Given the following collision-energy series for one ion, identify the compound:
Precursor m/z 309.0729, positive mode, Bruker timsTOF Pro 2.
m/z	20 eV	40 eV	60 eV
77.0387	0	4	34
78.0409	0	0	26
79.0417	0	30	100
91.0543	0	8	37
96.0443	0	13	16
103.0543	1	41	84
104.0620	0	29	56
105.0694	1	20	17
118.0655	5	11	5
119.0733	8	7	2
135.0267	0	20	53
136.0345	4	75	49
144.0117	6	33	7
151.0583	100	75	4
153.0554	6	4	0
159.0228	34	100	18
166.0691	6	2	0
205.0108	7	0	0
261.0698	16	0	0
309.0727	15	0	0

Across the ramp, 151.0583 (C9H11S+) is the base peak at the low end and 79.0417 (C5H5N+) at the high end.
Q: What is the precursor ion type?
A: [M+H]+
Q: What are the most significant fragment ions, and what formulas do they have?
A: 261.0698 C13H13N2O2S+, 151.0583 C9H11S+, 144.0117 C5H6NO2S+, 136.0345 C8H8S+, 135.0267 C8H7S+, 118.0655 C8H8N+, 105.0694 C8H9+, 104.0620 C8H8+
Q: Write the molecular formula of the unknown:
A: C14H16N2O2S2
Q: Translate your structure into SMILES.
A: CSCC(NS(=O)(=O)c1cccnc1)c1ccccc1
